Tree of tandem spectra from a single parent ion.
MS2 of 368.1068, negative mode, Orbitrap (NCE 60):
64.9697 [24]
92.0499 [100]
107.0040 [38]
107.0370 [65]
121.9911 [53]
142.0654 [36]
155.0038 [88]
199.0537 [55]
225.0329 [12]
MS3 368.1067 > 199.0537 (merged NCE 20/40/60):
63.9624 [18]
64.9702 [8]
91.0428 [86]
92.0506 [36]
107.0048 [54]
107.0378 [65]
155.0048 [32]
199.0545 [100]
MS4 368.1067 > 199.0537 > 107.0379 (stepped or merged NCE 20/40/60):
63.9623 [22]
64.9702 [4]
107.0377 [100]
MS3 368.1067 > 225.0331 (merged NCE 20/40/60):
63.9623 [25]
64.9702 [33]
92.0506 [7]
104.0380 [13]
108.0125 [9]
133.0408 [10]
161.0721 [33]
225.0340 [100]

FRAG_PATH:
C19H18N3O3S- -(C11H7NO)-> C8H11N2O2S-
C19H18N3O3S- -(C10H9N)-> C9H9N2O3S-
Question: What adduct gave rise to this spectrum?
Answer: [M-H]-
Question: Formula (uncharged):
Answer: C19H19N3O3S
Question: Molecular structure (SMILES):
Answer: CCNS(=O)(=O)c1ccc(NC(=O)Nc2cccc3ccccc23)cc1
